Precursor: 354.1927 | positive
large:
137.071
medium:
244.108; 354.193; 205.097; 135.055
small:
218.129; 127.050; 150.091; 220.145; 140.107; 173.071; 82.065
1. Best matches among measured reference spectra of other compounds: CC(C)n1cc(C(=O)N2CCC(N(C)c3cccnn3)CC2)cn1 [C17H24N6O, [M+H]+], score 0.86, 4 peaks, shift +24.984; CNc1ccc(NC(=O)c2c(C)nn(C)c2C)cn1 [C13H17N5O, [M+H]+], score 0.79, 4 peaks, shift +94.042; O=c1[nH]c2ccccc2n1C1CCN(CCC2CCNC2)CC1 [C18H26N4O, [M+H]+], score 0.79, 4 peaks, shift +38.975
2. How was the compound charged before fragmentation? [M+H]+
3. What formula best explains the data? C19H23N5O2
4. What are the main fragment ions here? 244.108 C13H14N3O2+, 137.071 C7H9N2O+, 135.055 C7H7N2O+
5. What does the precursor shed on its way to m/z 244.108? C6H10N2
6. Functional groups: amide, benzene ring, piperidine, imidazole, pyrazole
7. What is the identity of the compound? 1-[1-(1-ethyl-3-methyl-1H-pyrazole-5-carbonyl)piperidin-4-yl]-2,3-dihydro-1H-1,3-benzodiazol-2-one
8. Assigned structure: CCn1nc(C)cc1C(=O)N1CCC(n2c(=O)[nH]c3ccccc32)CC1
9. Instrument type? Orbitrap ID-X
10. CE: NCE 30
